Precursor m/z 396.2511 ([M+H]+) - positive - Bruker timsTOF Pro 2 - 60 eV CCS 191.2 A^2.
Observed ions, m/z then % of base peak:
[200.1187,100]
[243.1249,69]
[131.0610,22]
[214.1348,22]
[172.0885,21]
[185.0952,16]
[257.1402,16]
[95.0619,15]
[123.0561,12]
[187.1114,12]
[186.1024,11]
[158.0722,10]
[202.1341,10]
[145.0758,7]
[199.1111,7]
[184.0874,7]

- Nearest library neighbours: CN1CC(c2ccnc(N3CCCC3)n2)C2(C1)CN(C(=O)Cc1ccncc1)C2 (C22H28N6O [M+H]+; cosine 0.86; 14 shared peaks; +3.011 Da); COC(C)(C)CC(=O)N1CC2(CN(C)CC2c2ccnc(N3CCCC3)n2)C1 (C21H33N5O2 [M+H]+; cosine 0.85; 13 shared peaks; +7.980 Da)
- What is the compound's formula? C21H29N7O
- Write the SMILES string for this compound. CN1CC(c2ccnc(N3CCCC3)n2)C2(C1)CN(C(=O)Cc1cncn1C)C2
